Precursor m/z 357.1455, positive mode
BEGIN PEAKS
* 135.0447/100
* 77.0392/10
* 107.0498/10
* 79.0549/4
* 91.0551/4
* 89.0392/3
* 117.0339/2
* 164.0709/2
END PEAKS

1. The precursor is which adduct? [M+H]+
2. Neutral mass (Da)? 356.1372
3. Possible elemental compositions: C12H20N8O3S (+0.9 ppm), C11H22ClFN6O4 (+2.0 ppm), C19H20N2O5 (+2.8 ppm); 78 CHNOPSFCl formulas within 10 ppm
4. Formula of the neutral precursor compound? C19H20N2O5
5. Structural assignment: C(C(=O)Nc1ccc2c(c1)OCCO2)N(C)Cc1cccc(C(=O)O)c1
6. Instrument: Bruker timsTOF Pro 2
7. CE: 60 eV
8. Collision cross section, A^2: 185.4
